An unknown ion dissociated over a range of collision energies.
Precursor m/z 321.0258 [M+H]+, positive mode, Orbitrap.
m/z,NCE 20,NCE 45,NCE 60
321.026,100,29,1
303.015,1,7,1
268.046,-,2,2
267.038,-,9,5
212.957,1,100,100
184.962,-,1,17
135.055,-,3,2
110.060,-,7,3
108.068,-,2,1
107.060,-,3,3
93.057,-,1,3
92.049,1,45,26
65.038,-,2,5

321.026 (C15H11ClFN2OS+) rules the low-energy spectrum, and 212.957 (C9H3ClFOS+) rules the high-energy one.
1. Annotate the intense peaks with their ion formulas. 212.957 C9H3ClFOS+; 184.962 C8H3ClFS+; 92.049 C6H6N+
2. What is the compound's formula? C15H10ClFN2OS
3. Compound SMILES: O=C(NCc1cccnc1)c1sc2cc(F)ccc2c1Cl
